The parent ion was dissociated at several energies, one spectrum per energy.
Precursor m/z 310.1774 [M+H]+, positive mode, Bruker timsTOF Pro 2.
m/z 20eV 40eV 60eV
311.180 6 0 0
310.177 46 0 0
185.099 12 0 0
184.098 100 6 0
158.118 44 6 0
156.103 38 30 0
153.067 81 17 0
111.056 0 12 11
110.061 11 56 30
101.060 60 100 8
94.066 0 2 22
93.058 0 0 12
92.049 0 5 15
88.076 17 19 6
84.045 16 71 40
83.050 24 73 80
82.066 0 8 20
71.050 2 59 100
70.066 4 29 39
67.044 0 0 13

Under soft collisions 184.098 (C9H14NO3+) leads; under hard collisions 71.050 (C4H7O+) leads.
- Deduce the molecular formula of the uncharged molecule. C15H23N3O4
- Which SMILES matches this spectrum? CCc1noc(C)c1NC(=O)N1CC(C)OC2(CCOC2)C1
